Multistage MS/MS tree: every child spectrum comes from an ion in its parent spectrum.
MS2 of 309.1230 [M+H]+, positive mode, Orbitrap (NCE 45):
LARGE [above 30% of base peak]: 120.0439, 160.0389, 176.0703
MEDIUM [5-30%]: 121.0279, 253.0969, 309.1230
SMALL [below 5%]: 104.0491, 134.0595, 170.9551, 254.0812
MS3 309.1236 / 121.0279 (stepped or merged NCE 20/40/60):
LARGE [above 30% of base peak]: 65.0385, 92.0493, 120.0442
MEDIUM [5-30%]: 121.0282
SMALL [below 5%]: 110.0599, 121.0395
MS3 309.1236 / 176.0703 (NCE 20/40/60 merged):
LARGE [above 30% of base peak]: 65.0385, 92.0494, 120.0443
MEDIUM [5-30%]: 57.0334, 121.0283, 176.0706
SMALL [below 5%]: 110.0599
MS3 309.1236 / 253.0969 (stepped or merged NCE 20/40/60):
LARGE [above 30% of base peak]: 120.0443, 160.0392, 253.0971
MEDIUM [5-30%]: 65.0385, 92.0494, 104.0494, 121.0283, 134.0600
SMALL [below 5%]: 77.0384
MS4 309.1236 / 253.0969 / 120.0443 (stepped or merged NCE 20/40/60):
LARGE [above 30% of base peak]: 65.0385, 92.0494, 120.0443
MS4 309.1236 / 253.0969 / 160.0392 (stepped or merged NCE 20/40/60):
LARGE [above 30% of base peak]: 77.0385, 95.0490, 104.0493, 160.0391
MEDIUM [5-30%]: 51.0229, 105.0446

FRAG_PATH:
C18H17N2O3+, minus C3H4O gives C15H13N2O2+, minus C8H7NO gives C7H6NO+
C18H17N2O3+, minus C3H4O gives C15H13N2O2+, minus C6H7N gives C9H6NO2+
{"formula": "C18H16N2O3", "smiles": "CCC(=O)Nc1ccc(-c2nc3c(C)cccc3c(=O)o2)cc1"}
